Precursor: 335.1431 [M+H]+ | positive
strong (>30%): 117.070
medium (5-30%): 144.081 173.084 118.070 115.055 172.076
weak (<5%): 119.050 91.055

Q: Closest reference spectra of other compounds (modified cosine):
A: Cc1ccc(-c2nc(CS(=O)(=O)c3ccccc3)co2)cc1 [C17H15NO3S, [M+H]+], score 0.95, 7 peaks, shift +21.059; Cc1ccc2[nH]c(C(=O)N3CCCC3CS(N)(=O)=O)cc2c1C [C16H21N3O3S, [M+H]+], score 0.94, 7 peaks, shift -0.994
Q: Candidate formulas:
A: C9H24ClFN6O2S (+1.3 ppm), C17H22N2O3S (+2.1 ppm), C11H25Cl2FN4O2 (+5.9 ppm), C16H25Cl2FN2 (-6.2 ppm), C17H25ClF2S (+7.4 ppm); 63 CHNOPSFCl formulas within 10 ppm
Q: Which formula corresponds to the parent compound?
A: C17H22N2O3S
Q: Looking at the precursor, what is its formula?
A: C17H23N2O3S+
Q: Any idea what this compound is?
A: 2-{[2-(4-methylphenyl)-1,3-oxazol-4-yl]methanesulfinyl}-N-(2-methylpropyl)acetamide
Q: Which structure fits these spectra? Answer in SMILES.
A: Cc1ccc(-c2nc(CS(=O)CC(=O)NCC(C)C)co2)cc1
Q: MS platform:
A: Bruker timsTOF Pro 2
Q: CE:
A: 40 eV
Q: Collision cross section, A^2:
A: 179.7
